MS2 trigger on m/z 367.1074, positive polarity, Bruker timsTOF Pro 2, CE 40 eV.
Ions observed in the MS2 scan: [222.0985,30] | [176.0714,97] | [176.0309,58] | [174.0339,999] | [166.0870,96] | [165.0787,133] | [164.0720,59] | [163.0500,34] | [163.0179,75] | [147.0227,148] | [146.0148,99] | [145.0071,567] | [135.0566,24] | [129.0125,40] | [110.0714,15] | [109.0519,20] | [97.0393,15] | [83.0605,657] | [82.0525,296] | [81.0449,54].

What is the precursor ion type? [M+H]+. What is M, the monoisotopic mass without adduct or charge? 366.0998. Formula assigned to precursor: C15H19N4O5S+. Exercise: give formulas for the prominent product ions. 176.0714 C10H10NO2+, 166.0870 C9H12NO2+, 164.0720 C9H10NO2+, 146.0148 C4H6N2O2S+, 145.0071 C4H5N2O2S+, 83.0605 C4H7N2+, 82.0525 C4H6N2+, 81.0449 C4H5N2+. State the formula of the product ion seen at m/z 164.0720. C9H10NO2+. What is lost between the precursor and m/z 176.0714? C5H9N3O3S. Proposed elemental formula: C15H18N4O5S. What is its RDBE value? 9. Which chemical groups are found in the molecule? amide, sulfonamide, benzene ring, imidazole. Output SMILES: Cn1cnc(S(=O)(=O)NCC(=O)Nc2ccc3c(c2)OCCCO3)c1.
